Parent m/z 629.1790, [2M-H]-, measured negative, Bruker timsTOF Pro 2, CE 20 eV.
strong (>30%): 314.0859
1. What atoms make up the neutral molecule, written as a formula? C17H17NO3S
